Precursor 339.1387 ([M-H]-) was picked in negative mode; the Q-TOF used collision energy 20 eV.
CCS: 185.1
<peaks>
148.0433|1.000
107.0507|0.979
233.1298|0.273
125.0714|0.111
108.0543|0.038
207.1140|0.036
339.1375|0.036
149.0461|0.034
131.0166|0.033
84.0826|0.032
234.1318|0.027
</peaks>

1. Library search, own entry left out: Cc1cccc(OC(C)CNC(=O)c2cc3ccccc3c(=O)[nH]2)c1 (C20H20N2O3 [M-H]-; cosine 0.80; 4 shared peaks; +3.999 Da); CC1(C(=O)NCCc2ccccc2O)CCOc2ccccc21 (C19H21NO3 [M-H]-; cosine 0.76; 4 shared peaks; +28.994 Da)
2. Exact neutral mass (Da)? 340.1457
3. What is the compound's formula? C16H24N2O4S
4. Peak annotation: 233.1298 C13H17N2O2-; 207.1140 C11H15N2O2-; 148.0433 C5H10NO2S-; 131.0166 C5H7O2S-; 125.0714 C6H9N2O-; 107.0507 C7H7O-; 84.0826 C5H10N-
5. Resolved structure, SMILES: Cc1ccc(OC(C)CNC(=O)N2CCS(=O)(=O)CC2C)cc1
